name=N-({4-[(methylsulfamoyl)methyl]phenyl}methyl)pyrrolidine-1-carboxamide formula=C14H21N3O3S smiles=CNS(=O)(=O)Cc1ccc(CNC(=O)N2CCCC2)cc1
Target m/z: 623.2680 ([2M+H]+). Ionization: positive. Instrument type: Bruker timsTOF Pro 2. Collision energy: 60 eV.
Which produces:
> 30 %: 217.1344 | 5–30 %: 98.0607, 72.0815, 198.0597 | ≤ 5 %: 145.1016, 104.0626
